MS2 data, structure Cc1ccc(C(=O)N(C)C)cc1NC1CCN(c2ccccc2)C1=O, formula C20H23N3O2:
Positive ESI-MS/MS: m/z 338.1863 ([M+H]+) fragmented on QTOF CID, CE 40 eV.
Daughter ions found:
219.092: 999 C15H11N2+, 293.129: 850 C18H17N2O2+, 106.065: 522 C7H8N+, 146.097: 489 C10H12N+, 161.084: 412 C10H11NO+, 160.076: 360 C10H10NO+, 247.123: 340 C17H15N2+, 134.061: 266 C8H8NO+, 205.134: 205 C12H17N2O+, 265.134: 187 C17H17N2O+, 91.054: 183 C7H7+, 72.044: 151 C3H6NO+
Ion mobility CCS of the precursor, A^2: 181.9
